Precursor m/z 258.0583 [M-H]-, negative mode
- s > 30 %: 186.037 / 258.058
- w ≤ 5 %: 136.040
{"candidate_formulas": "C11H11F2NO4 (-0.1 ppm), C14H13NO2S (-4.3 ppm), C6H14FN3O5S (+6.8 ppm), C7H13N7S2 (-7.0 ppm), C8H11FN5O2P (+8.2 ppm); 29 CHNOPSFCl formulas within 10 ppm", "formula": "C11H11F2NO4", "fragments": "186.037 C8H6F2NO2-", "smiles": "O=C(O)CCNC(=O)c1cccc(OC(F)F)c1", "instrument": "Bruker timsTOF Pro 2", "collision_energy": "20 eV", "ccs": "165.3"}
